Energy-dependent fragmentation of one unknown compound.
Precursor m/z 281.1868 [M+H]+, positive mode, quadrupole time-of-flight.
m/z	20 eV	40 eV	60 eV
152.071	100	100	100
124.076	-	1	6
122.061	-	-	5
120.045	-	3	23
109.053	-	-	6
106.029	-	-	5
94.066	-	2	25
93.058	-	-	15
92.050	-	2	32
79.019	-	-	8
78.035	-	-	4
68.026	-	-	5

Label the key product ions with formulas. 152.071 C8H10NO2+; 120.045 C7H6NO+; 94.066 C6H8N+; 93.058 C6H7N+; 92.050 C6H6N+. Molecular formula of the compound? C15H24N2O3. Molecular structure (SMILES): CCC1(CO)CCCN1Cc1cc(C(=O)OC)n(C)c1. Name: methyl 4-{[2-ethyl-2-(hydroxymethyl)pyrrolidin-1-yl]methyl}-1-methyl-1H-pyrrole-2-carboxylate.
